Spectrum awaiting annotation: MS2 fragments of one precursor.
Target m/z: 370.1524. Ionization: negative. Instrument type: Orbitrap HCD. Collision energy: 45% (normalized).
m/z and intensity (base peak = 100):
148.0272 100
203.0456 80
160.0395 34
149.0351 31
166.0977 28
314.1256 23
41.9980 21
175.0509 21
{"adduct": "[M-H]-", "neutral_mass": "371.1594", "precursor_ion": "C18H20N5O4-", "formula": "C18H21N5O4", "smiles": "Cc1noc(C2CCN(C(=O)Nc3ccc4c(c3)NC(=O)C(C)O4)CC2)n1"}
